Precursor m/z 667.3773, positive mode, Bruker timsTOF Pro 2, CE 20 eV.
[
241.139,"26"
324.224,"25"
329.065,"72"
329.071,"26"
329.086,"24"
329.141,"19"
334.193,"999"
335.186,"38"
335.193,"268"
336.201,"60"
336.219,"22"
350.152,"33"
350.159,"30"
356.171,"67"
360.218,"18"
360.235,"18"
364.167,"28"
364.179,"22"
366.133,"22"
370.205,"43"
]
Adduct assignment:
[2M+H]+
Which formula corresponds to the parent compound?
C21H23N3O
Key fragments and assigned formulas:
334.193 C21H24N3O+
